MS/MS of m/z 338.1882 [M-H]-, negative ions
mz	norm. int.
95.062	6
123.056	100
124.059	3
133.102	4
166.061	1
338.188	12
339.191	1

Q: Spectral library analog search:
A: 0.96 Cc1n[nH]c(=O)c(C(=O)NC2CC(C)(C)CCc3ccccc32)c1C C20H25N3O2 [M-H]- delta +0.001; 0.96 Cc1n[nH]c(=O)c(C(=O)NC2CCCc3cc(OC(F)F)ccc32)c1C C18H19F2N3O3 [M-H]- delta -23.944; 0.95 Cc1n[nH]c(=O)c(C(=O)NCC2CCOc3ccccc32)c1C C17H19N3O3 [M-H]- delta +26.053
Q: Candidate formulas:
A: C20H25N3O2 (+2.4 ppm), C12H29N5O4S (+4.3 ppm), C14H27F2N3O4 (-4.4 ppm), C15H25F4N3O (+6.2 ppm), C13H22FN9O (+6.9 ppm); 29 CHNOPSFCl formulas within 10 ppm
Q: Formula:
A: C20H25N3O2
Q: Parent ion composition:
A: C20H24N3O2-
Q: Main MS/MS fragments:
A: 133.102 C10H13-; 123.056 C6H7N2O-; 95.062 C5H7N2-
Q: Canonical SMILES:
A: Cc1n[nH]c(=O)c(C(=O)NC2CCCc3ccc(C(C)C)cc32)c1C
Q: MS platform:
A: Bruker timsTOF Pro 2
Q: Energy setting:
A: 40 eV
Q: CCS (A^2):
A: 191.6
